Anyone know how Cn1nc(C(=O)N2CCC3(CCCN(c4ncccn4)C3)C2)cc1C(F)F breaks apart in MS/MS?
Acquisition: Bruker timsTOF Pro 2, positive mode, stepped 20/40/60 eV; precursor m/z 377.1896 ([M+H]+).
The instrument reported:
30-100%: 159.0373, 377.1904
5-30%: 79.0547, 108.0565, 122.0722, 202.1345
0-5%: 81.0450, 96.0564, 107.0862, 188.0637, 190.1344
Collision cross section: 185.7
